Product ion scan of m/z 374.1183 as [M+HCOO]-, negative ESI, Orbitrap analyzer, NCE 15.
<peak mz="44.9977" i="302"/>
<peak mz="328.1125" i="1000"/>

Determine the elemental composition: C17H19N3O2S
Identify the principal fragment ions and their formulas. 328.1125 C17H18N3O2S-
Sum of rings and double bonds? 10
Please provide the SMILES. c1cc(OC2CCSC2)ncc1C(=O)NCCc1ccncc1
Assigned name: N-(2-(pyridin-4-yl)ethyl)-6-((tetrahydrothiophen-3-yl)oxy)nicotinamide
